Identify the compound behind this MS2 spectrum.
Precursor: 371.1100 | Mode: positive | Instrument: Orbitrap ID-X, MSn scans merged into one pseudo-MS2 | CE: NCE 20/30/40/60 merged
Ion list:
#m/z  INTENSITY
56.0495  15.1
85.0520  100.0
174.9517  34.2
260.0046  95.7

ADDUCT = [M+H-H2O]+
FORMULA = C16H24N2O5S2
SMILES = CC(O)CC1CCCN1C(=O)c1sccc1S(=O)(=O)N1CCOCC1
